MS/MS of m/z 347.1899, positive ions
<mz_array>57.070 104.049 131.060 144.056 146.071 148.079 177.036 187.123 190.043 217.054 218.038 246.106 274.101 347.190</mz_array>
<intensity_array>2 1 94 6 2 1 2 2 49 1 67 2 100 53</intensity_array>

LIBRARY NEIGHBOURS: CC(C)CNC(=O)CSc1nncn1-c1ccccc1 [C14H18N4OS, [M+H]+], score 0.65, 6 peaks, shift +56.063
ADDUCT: [M+H]+
FORMULA: C18H26N4OS
FRAGMENTS: 274.101 C14H16N3OS+; 218.038 C10H8N3OS+; 190.043 C9H8N3S+; 144.056 C8H6N3+; 131.060 C8H7N2+
SMILES: CCCCNc1nc(SCC(=O)NC(C)CC)nc2ccccc12
INSTRUMENT: Orbitrap ID-X
COLLISION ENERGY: NCE 20/30/60 merged
